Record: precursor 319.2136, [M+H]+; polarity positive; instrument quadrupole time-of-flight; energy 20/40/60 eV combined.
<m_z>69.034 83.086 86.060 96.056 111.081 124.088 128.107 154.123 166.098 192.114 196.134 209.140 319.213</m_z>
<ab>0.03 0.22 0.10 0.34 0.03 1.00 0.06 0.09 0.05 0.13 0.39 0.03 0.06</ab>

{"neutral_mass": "318.2056", "precursor_ion": "C17H27N4O2+", "fragments": "196.134 C11H18NO2+, 124.088 C6H10N3+, 96.056 C4H6N3+", "formula": "C17H26N4O2", "rdbe": "7", "groups": "amide, pyrazole", "smiles": "C1CCCCC1C(=O)NC(C)CC(=O)N1CCCn2nccc21"}
